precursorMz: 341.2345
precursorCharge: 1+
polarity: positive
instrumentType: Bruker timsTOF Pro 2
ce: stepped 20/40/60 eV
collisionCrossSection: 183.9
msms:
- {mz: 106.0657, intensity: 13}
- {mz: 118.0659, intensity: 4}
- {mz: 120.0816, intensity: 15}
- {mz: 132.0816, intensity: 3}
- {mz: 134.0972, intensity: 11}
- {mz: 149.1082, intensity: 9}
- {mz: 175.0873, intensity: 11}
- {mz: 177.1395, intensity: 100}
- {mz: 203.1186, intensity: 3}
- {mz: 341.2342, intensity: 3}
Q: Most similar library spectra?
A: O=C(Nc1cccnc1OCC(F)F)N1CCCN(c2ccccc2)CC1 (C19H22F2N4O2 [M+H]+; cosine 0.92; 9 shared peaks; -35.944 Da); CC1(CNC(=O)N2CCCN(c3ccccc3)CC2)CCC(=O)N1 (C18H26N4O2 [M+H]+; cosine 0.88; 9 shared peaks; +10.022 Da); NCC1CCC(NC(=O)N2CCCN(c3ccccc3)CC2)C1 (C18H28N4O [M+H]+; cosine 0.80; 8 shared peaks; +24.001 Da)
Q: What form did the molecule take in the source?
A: [M+H]+
Q: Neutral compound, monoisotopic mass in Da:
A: 340.2263
Q: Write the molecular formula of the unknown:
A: C20H28N4O
Q: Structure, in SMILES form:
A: N#CC1CCC(CNC(=O)N2CCCN(c3ccccc3)CC2)CC1
